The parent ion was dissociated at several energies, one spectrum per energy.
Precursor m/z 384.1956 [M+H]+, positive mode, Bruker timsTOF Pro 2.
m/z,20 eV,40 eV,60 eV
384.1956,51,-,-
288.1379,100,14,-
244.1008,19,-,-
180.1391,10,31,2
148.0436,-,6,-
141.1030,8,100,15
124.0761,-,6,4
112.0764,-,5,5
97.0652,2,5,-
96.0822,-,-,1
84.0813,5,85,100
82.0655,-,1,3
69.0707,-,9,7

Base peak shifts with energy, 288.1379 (C12H22N3O3S+) first, then 84.0813 (C5H10N+) at the top of the ramp.
Q: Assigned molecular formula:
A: C18H29N3O4S
Q: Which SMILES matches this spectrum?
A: CC(C)c1cc(CNS(=O)(=O)C2CCCN(C(=O)C3CCCC3)C2)on1
